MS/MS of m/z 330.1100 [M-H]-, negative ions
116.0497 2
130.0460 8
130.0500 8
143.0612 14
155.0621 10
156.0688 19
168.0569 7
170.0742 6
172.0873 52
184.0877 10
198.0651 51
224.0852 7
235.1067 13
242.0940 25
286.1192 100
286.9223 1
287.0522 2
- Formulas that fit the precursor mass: C16H17N3O5 (+1.4 ppm), C10H23Cl2N5O3 (-1.6 ppm), C14H22FN3OS2 (-4.7 ppm); 56 CHNOPSFCl formulas within 10 ppm
- Elemental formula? C16H17N3O5
- Precursor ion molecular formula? C16H16N3O5-
- Give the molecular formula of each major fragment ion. 286.1192 C15H16N3O3-, 242.0940 C13H12N3O2-, 198.0651 C11H8N3O-, 184.0877 C11H10N3-, 172.0873 C10H10N3-, 155.0621 C10H7N2-, 143.0612 C9H7N2-, 130.0500 C5H8NO3-
- Which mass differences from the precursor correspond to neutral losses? CO2 (carbon dioxide) to 286.1192
- Sum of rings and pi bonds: 10
- Enter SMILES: O=C(NCc1cccc(-n2ccc(C(=O)O)n2)c1)C1COCCO1
- Instrument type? Bruker timsTOF Pro 2
- Which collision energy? 40 eV
- Collision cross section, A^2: 198.4
